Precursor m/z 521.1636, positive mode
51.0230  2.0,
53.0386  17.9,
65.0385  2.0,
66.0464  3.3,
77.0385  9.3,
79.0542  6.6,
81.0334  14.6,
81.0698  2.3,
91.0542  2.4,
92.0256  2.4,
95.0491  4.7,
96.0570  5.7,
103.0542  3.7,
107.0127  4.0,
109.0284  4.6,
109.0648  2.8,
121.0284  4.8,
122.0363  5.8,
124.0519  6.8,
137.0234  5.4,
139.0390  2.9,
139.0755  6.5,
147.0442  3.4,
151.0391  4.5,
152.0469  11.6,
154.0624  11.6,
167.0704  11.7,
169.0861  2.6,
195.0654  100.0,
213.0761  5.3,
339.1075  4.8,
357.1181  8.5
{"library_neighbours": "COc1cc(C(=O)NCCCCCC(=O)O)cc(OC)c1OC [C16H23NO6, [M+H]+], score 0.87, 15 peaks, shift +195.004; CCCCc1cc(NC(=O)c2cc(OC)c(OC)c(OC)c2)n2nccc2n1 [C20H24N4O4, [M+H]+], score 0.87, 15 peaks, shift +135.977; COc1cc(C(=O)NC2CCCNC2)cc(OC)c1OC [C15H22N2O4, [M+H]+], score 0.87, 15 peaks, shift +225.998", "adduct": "[M+H]+", "neutral_mass": "520.1581", "formula": "C25H28O12", "fragments": "195.0654 C10H11O4+, 167.0704 C9H11O3+, 154.0624 C8H10O3+, 81.0334 C5H5O+, 53.0386 C4H5+", "diagnostic_ions": "77.0385 = phenyl", "smiles": "C1(O)C(O)C(COC(=O)c2cc(OC)c(OC)c(OC)c2)OC(Oc2ccccc2C=CC(=O)O)C1O", "instrument": "Orbitrap ID-X, MSn scans merged into one pseudo-MS2", "collision_energy": "NCE 15/20/40/60 merged"}
